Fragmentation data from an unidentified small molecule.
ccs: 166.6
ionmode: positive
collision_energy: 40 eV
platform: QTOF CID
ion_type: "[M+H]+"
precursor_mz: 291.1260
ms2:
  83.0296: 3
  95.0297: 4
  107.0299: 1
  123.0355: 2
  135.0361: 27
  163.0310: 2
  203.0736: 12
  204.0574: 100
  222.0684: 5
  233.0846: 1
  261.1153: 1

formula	C14H15FN4O2
smiles	c1cc(F)ccc1-n1nc(C(=O)N2CCCOC2)nc1C
